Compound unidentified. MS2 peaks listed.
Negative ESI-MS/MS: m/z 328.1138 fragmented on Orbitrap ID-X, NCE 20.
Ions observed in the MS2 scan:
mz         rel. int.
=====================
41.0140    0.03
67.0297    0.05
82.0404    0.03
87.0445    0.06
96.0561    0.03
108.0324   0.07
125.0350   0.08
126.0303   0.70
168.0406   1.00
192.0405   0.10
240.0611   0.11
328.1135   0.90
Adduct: [M-H]-
Formula: C13H19N3O7
Smiles: CC(C)C(=O)OCC1OC(n2ccc(NO)nc2=O)C(O)C1O
